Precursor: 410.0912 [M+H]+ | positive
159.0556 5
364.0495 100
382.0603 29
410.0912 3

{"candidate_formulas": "C17H17F2N5OS2 (-0.8 ppm), C13H16N9O3PS (+1.2 ppm), C19H15N5O4S (-1.3 ppm), C21H16ClN3O4 (+2.4 ppm), C12H21ClN7O3PS (-3.3 ppm); 105 CHNOPSFCl formulas within 5 ppm", "formula": "C21H16ClN3O4", "name": "Cdc7-IN-1", "smiles": "CCOC(=O)c1c(Nc2ccccc2Cl)oc(C=C2C=Nc3ncccc32)c1O", "instrument": "Orbitrap ID-X", "collision_energy": "20% (normalized)"}
